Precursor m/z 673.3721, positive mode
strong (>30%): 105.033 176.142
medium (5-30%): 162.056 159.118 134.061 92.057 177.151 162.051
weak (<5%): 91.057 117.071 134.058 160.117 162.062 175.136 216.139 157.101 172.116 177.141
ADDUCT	[2M+H]+
FORMULA	C21H24N2O2
PRECURSOR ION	C42H49N4O4+
FRAGMENTS	162.056 C9H8NO2+; 159.118 C12H15+; 134.061 C8H8NO+; 105.033 C7H5O+; 91.057 C7H7+
SMILES	O=C(CNC(=O)c1ccccc1)NC1CCC(c2ccccc2)CC1
INSTRUMENT	Bruker timsTOF Pro 2
COLLISION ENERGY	60 eV
CCS	264.7
